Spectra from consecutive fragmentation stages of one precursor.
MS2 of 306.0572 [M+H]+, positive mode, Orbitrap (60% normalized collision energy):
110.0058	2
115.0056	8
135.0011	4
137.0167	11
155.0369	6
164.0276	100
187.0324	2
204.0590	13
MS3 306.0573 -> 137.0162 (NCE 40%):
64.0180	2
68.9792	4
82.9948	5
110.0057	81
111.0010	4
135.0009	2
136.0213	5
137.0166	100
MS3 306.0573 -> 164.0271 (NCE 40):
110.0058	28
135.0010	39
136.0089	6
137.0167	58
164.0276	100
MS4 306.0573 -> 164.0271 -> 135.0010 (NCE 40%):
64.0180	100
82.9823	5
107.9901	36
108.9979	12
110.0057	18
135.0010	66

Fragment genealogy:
C13H13ClN5S+ -(C7H8ClN3)-> C6H5N2S+
C13H13ClN5S+ -(C6H7ClN2)-> C7H6N3S+ -(CH3N)-> C6H3N2S+
Q: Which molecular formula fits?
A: C13H12ClN5S
Q: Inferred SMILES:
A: Clc1cnn(CC2CN(c3ncnc4ccsc34)C2)c1
